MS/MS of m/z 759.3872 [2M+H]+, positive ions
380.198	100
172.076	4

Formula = C22H25N3O3
Fragments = 380.198 C22H26N3O3+; 172.076 C11H10NO+
Smiles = CCn1cc(C(=O)N2CCC(NC(=O)c3ccoc3C)CC2)c2ccccc21
Instrument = Bruker timsTOF Pro 2
Collision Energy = 20 eV
Ccs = 280.6
